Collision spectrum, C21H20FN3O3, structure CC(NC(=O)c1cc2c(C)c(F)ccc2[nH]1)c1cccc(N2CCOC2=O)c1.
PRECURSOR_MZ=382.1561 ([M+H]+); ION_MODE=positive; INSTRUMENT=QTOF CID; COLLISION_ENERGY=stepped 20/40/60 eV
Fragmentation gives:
(77.040,2); (91.055,3); (103.055,4); (104.063,5); (105.071,4); (117.060,6); (118.066,15); (130.066,8); (131.074,10); (135.049,3) <C8H6FN+>; (144.082,3); (146.098,12); (150.072,19) <C9H9FN+>; (176.052,4) <C10H7FNO+>; (190.087,100); (193.078,6) <C10H10FN2O+>; (382.157,2) <C21H21FN3O3+>
